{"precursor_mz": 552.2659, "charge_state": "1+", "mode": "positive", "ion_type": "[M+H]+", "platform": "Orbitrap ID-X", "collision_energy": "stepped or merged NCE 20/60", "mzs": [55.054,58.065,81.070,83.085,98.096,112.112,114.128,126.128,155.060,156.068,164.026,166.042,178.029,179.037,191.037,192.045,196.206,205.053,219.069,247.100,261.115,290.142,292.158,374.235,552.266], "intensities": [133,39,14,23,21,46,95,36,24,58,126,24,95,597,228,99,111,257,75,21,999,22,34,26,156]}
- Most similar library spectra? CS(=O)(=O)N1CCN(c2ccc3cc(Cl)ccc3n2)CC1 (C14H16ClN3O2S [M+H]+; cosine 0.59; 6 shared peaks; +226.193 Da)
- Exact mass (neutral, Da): 551.2583
- Give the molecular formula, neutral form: C31H39Cl2N5
- For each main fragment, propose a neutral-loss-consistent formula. 261.115 C15H18ClN2+, 205.053 C11H10ClN2+, 196.206 C13H26N+, 192.045 C10H9ClN2+, 191.037 C10H8ClN2+, 179.037 C9H8ClN2+, 164.026 C9H7ClN+, 55.054 C4H7+
- Annotated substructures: tertiary amine; benzene ring; pyridine; aryl chloride
- Output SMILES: CN(CCCCCCNc1ccnc2cc(Cl)ccc12)CCCCCCNc1ccnc2cc(Cl)ccc12
